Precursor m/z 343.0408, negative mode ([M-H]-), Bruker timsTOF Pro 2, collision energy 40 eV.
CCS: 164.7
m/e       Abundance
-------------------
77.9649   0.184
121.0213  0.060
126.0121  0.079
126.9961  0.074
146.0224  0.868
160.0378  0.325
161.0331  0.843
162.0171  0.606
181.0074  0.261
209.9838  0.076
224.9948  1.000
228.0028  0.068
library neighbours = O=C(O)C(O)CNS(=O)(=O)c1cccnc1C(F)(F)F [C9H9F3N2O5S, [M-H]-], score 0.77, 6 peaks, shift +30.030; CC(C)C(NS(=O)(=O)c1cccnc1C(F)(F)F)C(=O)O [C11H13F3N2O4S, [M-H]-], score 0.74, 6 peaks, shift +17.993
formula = C11H15F3N2O3S2
smiles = CSC(CO)C(C)NS(=O)(=O)c1cccnc1C(F)(F)F
